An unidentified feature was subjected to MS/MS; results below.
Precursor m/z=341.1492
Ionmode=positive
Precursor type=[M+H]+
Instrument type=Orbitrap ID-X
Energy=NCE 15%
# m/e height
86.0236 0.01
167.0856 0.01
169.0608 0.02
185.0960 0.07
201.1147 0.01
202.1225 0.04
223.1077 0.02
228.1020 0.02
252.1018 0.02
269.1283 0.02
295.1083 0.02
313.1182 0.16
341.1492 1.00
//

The [M+H]+ assignment implies a neutral mass of 341.1492 - 1.0073 = 340.1419 Da.
Candidates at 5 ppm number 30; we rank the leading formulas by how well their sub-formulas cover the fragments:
C9H18F2N8O4 0.0 ppm, 100%
C19H20N2O4 -1.1 ppm, 100%
C10H22FN6O4P -1.5 ppm, 100%
C11H22ClFN6O3 -2.0 ppm, 87%
Fragment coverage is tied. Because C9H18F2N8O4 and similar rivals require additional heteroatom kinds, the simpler C19H20N2O4 is chosen (-1.1 ppm; RDBE 11).
Fragment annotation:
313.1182 C17H17N2O4+, loss of ethylene (C2H4)
202.1225 C13H16NO+, loss of C6H5NO3
185.0960 C13H13O+, loss of C6H8N2O3
Product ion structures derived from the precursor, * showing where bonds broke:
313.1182 *Oc1nc(C(=O)N2CCCC3(C=Cc4ccccc4O3)C2)co1
202.1225 *N1CCCC2(C=Cc3ccccc3O2)C1
185.0960 *CCCC1(C*)C=Cc2ccccc2O1
Output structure C(=O)(c1coc(OCC)n1)N1CCCC2(C=Cc3ccccc3O2)C1, formula C19H20N2O4.
